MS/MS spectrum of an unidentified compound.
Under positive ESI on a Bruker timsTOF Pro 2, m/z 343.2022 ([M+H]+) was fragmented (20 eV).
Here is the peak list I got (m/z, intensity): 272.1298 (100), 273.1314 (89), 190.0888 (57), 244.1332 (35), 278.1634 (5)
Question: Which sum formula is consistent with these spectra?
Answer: C20H26N2O3
Question: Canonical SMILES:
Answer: c1ccc2c(c1)CC(C(=O)N1CCCC1)N(C(=O)COCC1CC1)C2
Question: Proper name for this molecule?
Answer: 2-(cyclopropylmethoxy)-1-[3-(pyrrolidine-1-carbonyl)-1,2,3,4-tetrahydroisoquinolin-2-yl]ethan-1-one
